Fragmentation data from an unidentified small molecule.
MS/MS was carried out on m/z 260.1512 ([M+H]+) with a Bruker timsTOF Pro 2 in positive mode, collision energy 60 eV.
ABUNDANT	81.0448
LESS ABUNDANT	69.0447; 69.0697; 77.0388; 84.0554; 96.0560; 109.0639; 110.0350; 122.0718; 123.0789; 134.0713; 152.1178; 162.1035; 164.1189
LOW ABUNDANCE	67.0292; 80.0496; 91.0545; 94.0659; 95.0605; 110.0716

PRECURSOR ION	C13H18N5O+
FORMULA	C13H17N5O
RDBE	8
SMILES	O=C(Cn1cccn1)Nc1cc(C2CCCC2)[nH]n1
